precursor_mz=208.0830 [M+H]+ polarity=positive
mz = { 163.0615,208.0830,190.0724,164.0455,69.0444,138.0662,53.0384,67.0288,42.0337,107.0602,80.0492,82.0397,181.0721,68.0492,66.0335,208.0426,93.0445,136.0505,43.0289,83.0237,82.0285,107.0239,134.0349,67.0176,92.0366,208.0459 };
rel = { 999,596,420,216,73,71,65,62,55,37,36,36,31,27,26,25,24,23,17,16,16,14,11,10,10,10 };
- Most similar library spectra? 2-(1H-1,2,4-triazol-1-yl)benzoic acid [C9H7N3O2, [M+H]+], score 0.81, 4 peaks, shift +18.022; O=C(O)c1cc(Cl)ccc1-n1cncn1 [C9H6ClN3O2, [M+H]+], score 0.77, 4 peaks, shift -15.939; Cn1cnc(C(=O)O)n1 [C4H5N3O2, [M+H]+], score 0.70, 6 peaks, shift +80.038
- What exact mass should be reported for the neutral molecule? 207.0756
- What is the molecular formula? C8H9N5O2
- Top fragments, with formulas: 190.0724 C8H8N5O+; 107.0602 C6H7N2+; 80.0492 C5H6N+
- Which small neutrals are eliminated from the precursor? H2O (water) to 190.0724
- Canonical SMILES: Cc1nn(C)c(-n2cncn2)c1C(=O)O
- Common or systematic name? 1,3-dimethyl-5-(1H-1,2,4-triazol-1-yl)-1H-pyrazole-4-carboxylic acid
- Which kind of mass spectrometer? Orbitrap ID-X
- Energy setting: NCE 20/30/60 merged
